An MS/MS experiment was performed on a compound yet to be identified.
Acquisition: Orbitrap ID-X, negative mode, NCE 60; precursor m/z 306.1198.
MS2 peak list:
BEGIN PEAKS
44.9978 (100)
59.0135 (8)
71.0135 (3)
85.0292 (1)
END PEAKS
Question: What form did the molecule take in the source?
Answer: [M+HCOO]-
Question: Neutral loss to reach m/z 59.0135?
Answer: C10H17NO6
Question: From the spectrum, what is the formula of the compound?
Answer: C11H19NO6
Question: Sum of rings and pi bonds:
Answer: 3
Question: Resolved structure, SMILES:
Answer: CC(C#N)C(C)OC1OC(CO)C(O)C(O)C1O
